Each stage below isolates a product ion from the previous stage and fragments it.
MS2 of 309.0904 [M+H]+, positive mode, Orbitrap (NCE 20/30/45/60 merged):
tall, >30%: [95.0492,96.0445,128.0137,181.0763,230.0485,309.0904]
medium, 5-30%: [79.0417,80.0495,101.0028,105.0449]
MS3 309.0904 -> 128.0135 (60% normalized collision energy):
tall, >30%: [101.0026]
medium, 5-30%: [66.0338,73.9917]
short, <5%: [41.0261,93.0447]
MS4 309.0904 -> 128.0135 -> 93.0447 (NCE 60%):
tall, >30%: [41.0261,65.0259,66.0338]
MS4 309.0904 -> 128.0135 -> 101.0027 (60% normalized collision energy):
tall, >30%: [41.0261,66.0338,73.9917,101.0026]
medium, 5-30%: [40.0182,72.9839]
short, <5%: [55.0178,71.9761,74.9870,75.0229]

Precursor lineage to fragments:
C17H14ClN4+ -(C12H9N2)-> C5H5ClN2+ -(Cl)-> C5H5N2+
C17H14ClN4+ -(C12H9N2)-> C5H5ClN2+ -(CHN)-> C4H4ClN+
Top-ranked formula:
C17H13ClN4
What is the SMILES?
Clc1ccc(NN=C(c2ccccc2)c2ccccn2)nc1
Identity:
JIB 04
